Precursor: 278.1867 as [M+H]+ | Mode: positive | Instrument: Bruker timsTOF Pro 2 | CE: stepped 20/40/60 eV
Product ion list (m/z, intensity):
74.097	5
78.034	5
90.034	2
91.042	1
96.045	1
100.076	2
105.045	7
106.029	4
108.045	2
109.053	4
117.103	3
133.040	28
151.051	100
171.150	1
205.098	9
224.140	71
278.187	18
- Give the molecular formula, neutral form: C15H23N3O2
- Structure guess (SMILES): n1cc(CNC(=O)N(CC)CC)ccc1OCC1CC1
- Putative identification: 1-{[6-(cyclopropylmethoxy)pyridin-3-yl]methyl}-3,3-diethylurea
